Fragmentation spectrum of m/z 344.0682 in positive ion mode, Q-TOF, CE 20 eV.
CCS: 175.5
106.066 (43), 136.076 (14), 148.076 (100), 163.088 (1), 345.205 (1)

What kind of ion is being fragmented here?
[M+H]+
State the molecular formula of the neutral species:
C14H12F3N3O2S
Major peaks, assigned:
148.076 C9H10NO+; 136.076 C8H10NO+
Elucidated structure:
CC(=O)Nc1ccc(CNC(=O)c2scnc2C(F)(F)F)cc1
Compound:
N-[(4-acetamidophenyl)methyl]-4-(trifluoromethyl)-1,3-thiazole-5-carboxamide
